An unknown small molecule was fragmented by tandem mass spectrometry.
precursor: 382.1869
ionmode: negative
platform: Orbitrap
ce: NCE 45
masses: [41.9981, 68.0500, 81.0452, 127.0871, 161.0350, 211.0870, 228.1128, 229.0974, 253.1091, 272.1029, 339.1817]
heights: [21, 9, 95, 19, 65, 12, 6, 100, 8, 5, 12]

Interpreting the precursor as [M-H]- gives M = 382.1869 + 1.0073, i.e. 383.1942 Da.
Against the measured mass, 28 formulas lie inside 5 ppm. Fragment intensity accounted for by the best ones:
C14H26N9O2P -1.4 ppm, 98%
C15H26ClN9O -1.8 ppm, 94%
C20H25N5O3 -4.1 ppm, 100%
Most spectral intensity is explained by C20H25N5O3; it sits at -4.1 ppm with RDBE 11.
Interpretation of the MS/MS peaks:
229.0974 C13H13N2O2-, loss of C7H11N3O
161.0350 C8H5N2O2-, loss of C12H19N3O
127.0871 C6H11N2O-, loss of C14H13N3O2
81.0452 C4H5N2-, loss of C16H19N3O3
41.9981 CNO-, loss of C19H24N4O2; cyanate
Fragment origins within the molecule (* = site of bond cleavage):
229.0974 *c1ccccc1C(=O)N1CCC(C(N)=O)CC1
127.0871 *N1CCC(C(N)=O)CC1
81.0452 *c1cc(C)nn1*
Our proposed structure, CCn1nc(C)cc1C(=O)Nc1ccccc1C(=O)N1CCC(C(N)=O)CC1, matches the formula C20H25N5O3.
